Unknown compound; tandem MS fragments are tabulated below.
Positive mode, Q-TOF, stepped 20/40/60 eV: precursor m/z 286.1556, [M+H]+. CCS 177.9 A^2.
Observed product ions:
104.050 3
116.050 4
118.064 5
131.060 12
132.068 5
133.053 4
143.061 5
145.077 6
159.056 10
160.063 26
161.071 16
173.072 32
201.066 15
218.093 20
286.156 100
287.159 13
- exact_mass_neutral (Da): 285.1477
- Which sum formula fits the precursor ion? C16H20N3O2+
- Major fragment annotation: 218.093 C11H12N3O2+, 173.072 C10H9N2O+, 160.063 C9H8N2O+
- Identify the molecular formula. C16H19N3O2
- Total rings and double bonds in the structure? 9
- Does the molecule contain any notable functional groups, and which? amide, benzene ring, pyrazole
- Identify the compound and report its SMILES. c1ccn(-c2ccc(OCC(=O)NCC3CCC3)cc2)n1
